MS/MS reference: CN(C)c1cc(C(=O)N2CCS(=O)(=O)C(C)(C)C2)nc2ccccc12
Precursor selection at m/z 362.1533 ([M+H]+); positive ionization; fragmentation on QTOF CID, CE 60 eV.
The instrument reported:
strong (>30%): 129.058 [C9H7N+] 130.065 [C9H8N+] 143.072 144.081 155.061 [C10H7N2+] 156.068 169.076 [C11H9N2+] 171.092 [C11H11N2+]
medium (5-30%): 103.054 115.055 116.052 [C5H10NS+] 154.065 [C11H8N+]
Collision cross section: 185.0
